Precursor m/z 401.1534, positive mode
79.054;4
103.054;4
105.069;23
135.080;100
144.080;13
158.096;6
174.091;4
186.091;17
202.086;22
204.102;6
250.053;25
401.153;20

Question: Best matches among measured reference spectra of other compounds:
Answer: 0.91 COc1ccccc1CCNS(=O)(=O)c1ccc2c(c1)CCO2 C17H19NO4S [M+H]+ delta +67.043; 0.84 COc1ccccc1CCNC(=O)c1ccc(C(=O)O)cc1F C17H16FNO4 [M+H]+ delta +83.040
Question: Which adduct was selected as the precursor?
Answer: [M+H]+
Question: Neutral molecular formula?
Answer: C21H24N2O4S
Question: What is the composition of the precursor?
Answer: C21H25N2O4S+
Question: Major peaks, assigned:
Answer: 250.053 C12H12NO3S+, 186.091 C12H12NO+, 144.080 C10H10N+, 135.080 C9H11O+, 105.069 C8H9+
Question: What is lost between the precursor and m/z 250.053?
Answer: C9H13NO
Question: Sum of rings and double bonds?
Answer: 11
Question: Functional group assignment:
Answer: lactam; methoxy; sulfonamide; benzene ring
Question: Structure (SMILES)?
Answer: COc1ccccc1CCNS(=O)(=O)c1cc2c3c(c1)CCC(=O)N3CCC2
Question: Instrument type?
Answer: Orbitrap ID-X
Question: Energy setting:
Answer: NCE 15/20/60 merged
